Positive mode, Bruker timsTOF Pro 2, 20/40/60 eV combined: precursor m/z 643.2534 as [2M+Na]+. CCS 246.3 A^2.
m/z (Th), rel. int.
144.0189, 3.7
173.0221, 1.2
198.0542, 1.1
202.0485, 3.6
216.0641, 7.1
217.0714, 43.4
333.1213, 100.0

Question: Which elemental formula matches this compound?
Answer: C18H18N2O3
Question: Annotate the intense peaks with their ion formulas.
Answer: 333.1213 C18H18N2NaO3+; 216.0641 C10H11NNaO3+; 202.0485 C9H9NNaO3+
Question: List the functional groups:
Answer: amide, methoxy, nitrile, benzene ring
Question: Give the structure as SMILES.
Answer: c1(OC)cccc(C(=O)N(C)C)c1OCc1ccccc1C#N
